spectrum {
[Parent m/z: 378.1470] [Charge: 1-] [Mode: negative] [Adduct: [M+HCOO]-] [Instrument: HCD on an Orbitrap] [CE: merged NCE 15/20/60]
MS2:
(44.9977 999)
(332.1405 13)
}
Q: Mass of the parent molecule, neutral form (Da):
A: 333.1489
Q: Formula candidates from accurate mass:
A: C17H20FN3O3 (-0.2 ppm), C14H25Cl2N5 (+0.3 ppm), C9H22ClF2N7O2 (-1.1 ppm), C12H20F5N3O2 (+3.7 ppm); 22 CHNOPSFCl formulas within 5 ppm
Q: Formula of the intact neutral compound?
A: C17H20FN3O3
Q: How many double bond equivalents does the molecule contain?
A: 9
Q: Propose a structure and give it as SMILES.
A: CCn1cc(C(=O)O)c(=O)c2cc(F)c(N3CCN(C)CC3)cc21
Q: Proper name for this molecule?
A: Pefloxacin
